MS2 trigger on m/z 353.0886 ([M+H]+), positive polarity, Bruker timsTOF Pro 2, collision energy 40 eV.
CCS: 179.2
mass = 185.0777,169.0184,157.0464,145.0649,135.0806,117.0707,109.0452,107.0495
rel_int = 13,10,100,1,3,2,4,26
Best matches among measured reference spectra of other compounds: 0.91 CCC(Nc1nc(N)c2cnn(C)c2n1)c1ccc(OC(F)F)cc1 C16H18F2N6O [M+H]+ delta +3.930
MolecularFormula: C15H14F2N4O2S
In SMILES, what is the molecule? CCC(Nc1nnc(-c2ccon2)s1)c1ccc(OC(F)F)cc1
